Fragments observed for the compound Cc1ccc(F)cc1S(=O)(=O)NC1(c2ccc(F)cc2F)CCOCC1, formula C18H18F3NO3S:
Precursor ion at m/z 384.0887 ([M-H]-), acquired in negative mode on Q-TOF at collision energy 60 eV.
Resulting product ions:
73.008 : 12 C6H-, 93.014 : 100 C6H2F-, 108.037 : 3 C7H5F-, 109.045 : 14 C7H6F-, 113.020 : 28 C6H3F2-, 123.061 : 93, 154.997 : 5 C7H4FOS-, 172.000 : 2, 173.007 : 3 C7H6FO2S-, 225.026 : 3 C10H8FNO2S-
Collision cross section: 174.0
